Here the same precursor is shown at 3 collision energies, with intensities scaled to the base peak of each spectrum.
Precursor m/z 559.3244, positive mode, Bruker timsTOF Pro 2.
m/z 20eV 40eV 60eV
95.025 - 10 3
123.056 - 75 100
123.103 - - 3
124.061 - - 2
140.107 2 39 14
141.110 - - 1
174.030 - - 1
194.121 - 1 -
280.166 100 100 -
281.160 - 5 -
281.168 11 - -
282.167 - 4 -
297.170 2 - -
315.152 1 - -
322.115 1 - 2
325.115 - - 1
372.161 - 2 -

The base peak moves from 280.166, C14H22N3O3+, at the lowest energy to 123.056, C6H7N2O+, at the highest.
Selected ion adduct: [2M+H]+. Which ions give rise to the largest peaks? 280.166 C14H22N3O3+, 140.107 C8H14NO+, 123.056 C6H7N2O+. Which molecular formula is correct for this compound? C14H21N3O3. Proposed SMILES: c1nn(CC)cc1C(=O)N1CCCCC1CCC(=O)O.
